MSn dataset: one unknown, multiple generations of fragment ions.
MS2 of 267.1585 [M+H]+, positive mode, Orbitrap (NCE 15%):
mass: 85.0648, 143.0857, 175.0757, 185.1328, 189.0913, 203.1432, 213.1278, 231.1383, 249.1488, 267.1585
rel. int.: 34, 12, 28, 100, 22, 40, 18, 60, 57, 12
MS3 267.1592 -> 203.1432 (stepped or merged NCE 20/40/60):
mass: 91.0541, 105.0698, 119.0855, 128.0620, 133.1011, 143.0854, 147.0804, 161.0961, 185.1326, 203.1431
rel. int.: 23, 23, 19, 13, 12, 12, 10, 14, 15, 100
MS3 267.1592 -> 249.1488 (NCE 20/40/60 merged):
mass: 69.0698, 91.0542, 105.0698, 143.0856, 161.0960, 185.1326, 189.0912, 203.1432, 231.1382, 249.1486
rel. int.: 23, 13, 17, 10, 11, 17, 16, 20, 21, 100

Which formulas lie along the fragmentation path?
C15H23O4+ -(CH4O3)-> C14H19O+
C15H23O4+ -(H2O)-> C15H21O3+
Suggest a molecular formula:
C15H22O4
NPClassifier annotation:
Terpenoids / Sesquiterpenoids
Substance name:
britannilactone
Which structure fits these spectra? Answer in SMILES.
C=C1C(=O)OC2CC(C)=C(C(C)CCCO)C(O)C12
Known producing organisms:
Pentanema britannicum, Inula japonica
